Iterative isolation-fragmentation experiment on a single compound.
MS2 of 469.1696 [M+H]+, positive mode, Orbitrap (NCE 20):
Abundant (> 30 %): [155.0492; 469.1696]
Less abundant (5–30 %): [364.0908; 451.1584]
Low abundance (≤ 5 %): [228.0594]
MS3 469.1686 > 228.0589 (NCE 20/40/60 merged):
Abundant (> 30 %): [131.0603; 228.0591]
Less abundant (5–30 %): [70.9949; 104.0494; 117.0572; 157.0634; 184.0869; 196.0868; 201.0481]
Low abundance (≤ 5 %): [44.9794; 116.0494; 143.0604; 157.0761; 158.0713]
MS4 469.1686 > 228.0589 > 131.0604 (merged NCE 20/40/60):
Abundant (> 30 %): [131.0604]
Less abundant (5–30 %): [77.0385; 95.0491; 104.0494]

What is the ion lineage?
C27H25N4O2S+ -(C15H15NO2)-> C12H10N3S+
Q: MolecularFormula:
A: C27H24N4O2S
Q: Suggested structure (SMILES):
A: O=C(Nc1ccccc1-c1cn2c(CN3CCC(O)C3)csc2n1)c1ccc2ccccc2c1
